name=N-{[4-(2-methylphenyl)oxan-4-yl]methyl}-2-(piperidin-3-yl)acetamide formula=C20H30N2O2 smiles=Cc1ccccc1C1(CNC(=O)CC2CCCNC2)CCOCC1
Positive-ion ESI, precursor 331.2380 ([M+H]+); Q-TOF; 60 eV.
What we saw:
strong (>30%): 105.0705 [C8H9+] 108.0814 [C7H10N+] 126.0919 [C7H12NO+] 128.0625 [C10H8+]
medium (5-30%): 77.0392 [C6H5+] 79.0549 [C6H7+] 80.0500 [C5H6N+] 82.0659 [C5H8N+] 83.0498 [C5H7O+] 84.0811 [C5H10N+] 91.0549 [C7H7+] 109.0654 [C7H9O+] 117.0703 [C9H9+] 130.0779 [C10H10+] 131.0854 [C10H11+] 141.0705 [C11H9+] 142.0775 [C11H10+] 143.0860 [C11H11+] 145.1014 [C11H13+] 156.0938 [C12H12+]
